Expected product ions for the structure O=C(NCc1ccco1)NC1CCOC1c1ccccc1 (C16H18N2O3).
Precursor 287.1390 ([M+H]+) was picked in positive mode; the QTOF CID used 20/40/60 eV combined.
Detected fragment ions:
77.0389 3 C6H5+
81.0339 28 C5H5O+
91.0546 36 C7H7+
103.0549 3 C8H7+
104.0499 4 C7H6N+
105.0339 3 C7H5O+
115.0549 11 C9H7+
117.0573 3 C8H7N+
117.0703 15 C9H9+
119.0856 2 C9H11+
120.0810 2 C8H10N+
127.0545 6 C10H7+
128.0624 14 C10H8+
129.0704 26 C10H9+
134.0969 19 C9H12N+
146.0973 20 C10H12N+
147.0810 17 C10H11O+
164.1077 100 C10H14NO+
287.1401 15 C16H19N2O3+
